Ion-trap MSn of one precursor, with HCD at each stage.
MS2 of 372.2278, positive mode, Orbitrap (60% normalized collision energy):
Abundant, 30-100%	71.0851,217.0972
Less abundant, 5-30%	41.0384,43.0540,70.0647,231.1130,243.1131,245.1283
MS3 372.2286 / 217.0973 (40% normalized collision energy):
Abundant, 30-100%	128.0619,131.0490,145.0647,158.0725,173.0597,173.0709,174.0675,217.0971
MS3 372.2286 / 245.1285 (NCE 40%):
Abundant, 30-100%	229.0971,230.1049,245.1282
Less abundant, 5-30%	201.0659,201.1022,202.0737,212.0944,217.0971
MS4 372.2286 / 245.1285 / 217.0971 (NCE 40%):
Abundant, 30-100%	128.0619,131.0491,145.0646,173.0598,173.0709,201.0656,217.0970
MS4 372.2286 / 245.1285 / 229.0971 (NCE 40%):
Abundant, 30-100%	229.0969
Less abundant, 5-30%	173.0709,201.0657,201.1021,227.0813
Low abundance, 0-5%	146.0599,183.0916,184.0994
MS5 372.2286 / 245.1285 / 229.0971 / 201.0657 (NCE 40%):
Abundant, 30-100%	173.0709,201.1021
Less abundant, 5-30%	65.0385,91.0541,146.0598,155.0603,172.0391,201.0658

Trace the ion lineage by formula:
C21H30N3O3+, minus C9H17NO gives C12H13N2O2+
C21H30N3O3+, minus C7H13NO gives C14H17N2O2+, minus C2H4 gives C12H13N2O2+
C21H30N3O3+, minus C7H13NO gives C14H17N2O2+, minus CH4 gives C13H13N2O2+, minus C2H4 gives C11H9N2O2+
ADDUCT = [M+H]+
FORMULA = C21H29N3O3
SMILES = CCC(CC)C(=O)N1CCCn2nc(-c3ccc(OC)c(OC)c3)cc2C1
NAME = 1-[2-(3,4-DIMETHOXYPHENYL)-4H,5H,6H,7H,8H-PYRAZOLO[1,5-A][1,4]DIAZEPIN-5-YL]-2-ETHYLBUTAN-1-ONE
